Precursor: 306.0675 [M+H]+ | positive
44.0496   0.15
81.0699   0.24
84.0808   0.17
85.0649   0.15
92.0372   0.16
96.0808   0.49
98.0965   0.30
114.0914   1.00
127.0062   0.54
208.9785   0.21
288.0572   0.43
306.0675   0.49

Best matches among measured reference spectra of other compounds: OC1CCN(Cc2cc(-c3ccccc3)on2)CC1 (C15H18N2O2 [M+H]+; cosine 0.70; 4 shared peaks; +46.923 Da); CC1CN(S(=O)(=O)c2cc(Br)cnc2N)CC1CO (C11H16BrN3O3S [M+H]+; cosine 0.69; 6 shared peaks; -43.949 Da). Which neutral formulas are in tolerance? C11H16ClN3O3S (+0.4 ppm), C17H8FN3O2 (+0.6 ppm), C10H16N3O4PS (+1.0 ppm), C8H17ClFN3O4S (-3.3 ppm), C6H11ClF3N7O2 (-4.1 ppm); 33 CHNOPSFCl formulas within 5 ppm. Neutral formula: C11H16ClN3O3S. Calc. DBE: 5. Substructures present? alcohol, sulfonamide, pyridine, aryl chloride. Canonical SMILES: Nc1ncc(Cl)cc1S(=O)(=O)N1CCCC(O)CC1. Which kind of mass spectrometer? Orbitrap ID-X. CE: stepped or merged NCE 20/30/60.
